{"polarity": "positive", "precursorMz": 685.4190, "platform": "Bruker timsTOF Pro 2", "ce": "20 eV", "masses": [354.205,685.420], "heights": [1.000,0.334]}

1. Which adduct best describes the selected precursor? [2M+Na]+
2. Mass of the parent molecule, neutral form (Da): 331.2147
3. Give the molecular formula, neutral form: C20H29NO3
4. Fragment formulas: 354.205 C20H29NNaO3+
